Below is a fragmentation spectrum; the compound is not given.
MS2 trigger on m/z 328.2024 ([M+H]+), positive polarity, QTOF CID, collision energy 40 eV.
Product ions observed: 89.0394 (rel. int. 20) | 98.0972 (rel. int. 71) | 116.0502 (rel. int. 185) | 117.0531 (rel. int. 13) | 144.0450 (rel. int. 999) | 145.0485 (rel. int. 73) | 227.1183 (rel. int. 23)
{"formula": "C19H25N3O2", "smiles": "O=C(NC1CCN(CC2CCOC2)CC1)c1cc2ccccn2c1"}
